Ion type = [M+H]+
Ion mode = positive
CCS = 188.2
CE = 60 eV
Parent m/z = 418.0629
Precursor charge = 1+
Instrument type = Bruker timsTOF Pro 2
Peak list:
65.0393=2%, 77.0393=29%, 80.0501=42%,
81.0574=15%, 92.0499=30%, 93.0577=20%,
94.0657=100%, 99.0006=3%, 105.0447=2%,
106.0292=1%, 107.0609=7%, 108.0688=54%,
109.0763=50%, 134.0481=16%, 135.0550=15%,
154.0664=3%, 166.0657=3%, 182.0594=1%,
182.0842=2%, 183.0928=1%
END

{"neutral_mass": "417.0550", "precursor_ion": "C19H17ClN3O4S+", "fragments": "109.0763 C6H9N2+; 108.0688 C6H8N2+; 94.0657 C6H8N+; 92.0499 C6H6N+; 77.0393 C6H5+", "diagnostic_ions": "77.0393 = phenyl", "formula": "C19H16ClN3O4S", "rdbe": "13", "groups": "phenol, aniline nitrogen, sulfonamide, urea, benzene ring, aryl chloride", "smiles": "O=C(Nc1ccccc1)Nc1cccc(NS(=O)(=O)c2cccc(Cl)c2O)c1"}
